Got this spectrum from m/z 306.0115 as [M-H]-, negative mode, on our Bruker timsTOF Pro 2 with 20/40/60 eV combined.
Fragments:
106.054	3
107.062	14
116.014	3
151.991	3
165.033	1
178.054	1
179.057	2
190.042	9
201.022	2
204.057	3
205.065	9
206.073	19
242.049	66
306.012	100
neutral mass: 307.0182
fragments: 107.062 C6H7N2-
formula: C13H10ClN3O2S
rdbe: 10
smiles: c1(C)cc(NS(=O)(=O)c2ccc(C#N)c(Cl)c2)ccn1
